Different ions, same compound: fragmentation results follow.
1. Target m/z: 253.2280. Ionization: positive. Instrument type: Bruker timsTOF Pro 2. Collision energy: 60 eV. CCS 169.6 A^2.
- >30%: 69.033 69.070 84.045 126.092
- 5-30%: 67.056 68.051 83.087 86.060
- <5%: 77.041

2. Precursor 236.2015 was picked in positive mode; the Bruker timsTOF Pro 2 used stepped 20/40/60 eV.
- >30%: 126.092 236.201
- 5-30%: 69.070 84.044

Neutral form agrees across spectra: 252.2207 from 253.2280 as [M+H]+; 252.2208 from 236.2015 as [M+H-NH3]+.
formula: C15H28N2O
fragments: from the [M+H-NH3]+ precursor, 126.092 C7H12NO+, 84.044 C4H6NO+, 69.070 C5H9+
smiles: C1(N(C(=O)CCCN)C2CC2)CCC(CC)CC1
